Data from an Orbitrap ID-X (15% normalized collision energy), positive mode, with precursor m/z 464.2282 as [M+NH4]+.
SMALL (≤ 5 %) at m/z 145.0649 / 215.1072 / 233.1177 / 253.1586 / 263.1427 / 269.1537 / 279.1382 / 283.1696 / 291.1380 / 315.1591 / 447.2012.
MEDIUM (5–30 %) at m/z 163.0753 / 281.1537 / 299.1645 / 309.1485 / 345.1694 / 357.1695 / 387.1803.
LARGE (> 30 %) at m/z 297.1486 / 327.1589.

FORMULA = C24H30O8
SMILES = CC(=O)OCC12C(=O)CC(C)C3(CC(c4ccoc4)OC3OC(C)=O)C1CCCC21CO1
NAME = Gnaphalidin
